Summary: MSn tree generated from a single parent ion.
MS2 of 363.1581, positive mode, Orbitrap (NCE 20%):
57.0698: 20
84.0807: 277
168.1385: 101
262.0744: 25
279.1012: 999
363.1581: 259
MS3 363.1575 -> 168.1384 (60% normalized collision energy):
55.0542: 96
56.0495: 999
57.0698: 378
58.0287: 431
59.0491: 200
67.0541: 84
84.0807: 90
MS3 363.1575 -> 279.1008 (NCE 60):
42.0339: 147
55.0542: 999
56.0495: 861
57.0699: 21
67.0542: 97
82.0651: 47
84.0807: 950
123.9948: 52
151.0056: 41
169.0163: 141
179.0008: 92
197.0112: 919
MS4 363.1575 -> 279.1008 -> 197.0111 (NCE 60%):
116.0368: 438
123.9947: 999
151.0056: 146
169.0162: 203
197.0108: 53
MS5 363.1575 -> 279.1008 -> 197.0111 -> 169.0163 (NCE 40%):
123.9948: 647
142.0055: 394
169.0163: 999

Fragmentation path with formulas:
C18H24ClN4O2+ -(C8H6ClN3O)-> C10H18NO+
C18H24ClN4O2+ -(C5H8O)-> C13H16ClN4O+
{"adduct": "[M+H]+", "formula": "C18H23ClN4O2", "smiles": "c1cn2nc(C(=O)NC3CCN(C(=O)CC(C)C)CC3)cc2cc1Cl"}
